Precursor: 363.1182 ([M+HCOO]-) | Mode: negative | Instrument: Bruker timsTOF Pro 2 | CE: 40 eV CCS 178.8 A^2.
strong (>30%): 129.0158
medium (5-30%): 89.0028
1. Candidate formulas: C9H21ClF2N6S (-1.6 ppm), C14H17F3N2O3 (+2.7 ppm), C11H24ClFN2O3S (+6.2 ppm); 56 CHNOPSFCl formulas within 10 ppm
2. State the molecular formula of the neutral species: C14H17F3N2O3
3. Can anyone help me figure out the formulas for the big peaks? 129.0158 C6H3F2O-; 89.0028 C6HO-
4. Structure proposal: O=C(NCCOc1ccc(F)cc1F)N1CC(F)CC1CO
